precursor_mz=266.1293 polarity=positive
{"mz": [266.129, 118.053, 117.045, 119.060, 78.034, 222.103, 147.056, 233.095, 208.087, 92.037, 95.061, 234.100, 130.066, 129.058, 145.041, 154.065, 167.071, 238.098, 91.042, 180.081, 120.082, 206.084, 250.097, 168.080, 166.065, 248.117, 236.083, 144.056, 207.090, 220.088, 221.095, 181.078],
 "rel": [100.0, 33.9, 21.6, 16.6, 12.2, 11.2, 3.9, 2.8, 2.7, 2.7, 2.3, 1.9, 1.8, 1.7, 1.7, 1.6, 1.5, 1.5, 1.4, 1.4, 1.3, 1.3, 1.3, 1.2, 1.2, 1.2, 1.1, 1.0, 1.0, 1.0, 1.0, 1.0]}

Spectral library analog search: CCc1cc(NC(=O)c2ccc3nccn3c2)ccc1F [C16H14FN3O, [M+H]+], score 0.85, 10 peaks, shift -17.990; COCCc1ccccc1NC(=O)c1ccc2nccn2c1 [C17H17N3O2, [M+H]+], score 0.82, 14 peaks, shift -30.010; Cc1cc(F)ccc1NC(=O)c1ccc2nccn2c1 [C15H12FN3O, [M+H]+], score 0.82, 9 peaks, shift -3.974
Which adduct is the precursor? [M+H]+
What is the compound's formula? C16H15N3O
For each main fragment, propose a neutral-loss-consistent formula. 222.103 C14H12N3+; 147.056 C8H7N2O+; 119.060 C7H7N2+; 118.053 C7H6N2+; 117.045 C7H5N2+
Structure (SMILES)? CCc1ccccc1NC(=O)c1ccc2nccn2c1
Which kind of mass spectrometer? Bruker timsTOF Pro 2
Energy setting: stepped 20/40/60 eV
CCS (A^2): 165.1
